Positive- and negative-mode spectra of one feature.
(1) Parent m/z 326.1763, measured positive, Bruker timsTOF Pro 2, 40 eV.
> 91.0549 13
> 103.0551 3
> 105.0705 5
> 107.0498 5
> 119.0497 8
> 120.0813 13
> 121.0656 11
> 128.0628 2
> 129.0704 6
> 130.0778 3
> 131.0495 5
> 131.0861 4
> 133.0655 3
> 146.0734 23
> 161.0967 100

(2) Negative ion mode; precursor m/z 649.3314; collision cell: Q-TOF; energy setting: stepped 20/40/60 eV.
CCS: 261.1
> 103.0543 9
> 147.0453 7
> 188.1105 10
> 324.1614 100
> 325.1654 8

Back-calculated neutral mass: 325.1690 from 326.1763 as [M+H]+, 325.1693 from 649.3314 as [2M-H]-.
FORMULA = C20H23NO3
FRAGMENTS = from the [M+H]+ precursor, 161.0967 C11H13O+, 146.0734 C10H10O+, 121.0656 C8H9O+, 120.0813 C8H10N+, 91.0549 C7H7+
SMILES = COc1ccc2c(c1)CC(NC(Cc1ccccc1)C(=O)O)CC2
